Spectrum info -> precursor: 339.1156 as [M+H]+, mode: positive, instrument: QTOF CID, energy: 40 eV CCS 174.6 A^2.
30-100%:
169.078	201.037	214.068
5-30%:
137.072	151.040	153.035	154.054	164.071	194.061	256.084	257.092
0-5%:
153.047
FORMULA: C16H16F2N2O4
SMILES: COc1ccc(N(C)C(=O)c2cccc(OC)c2OC(F)F)cn1
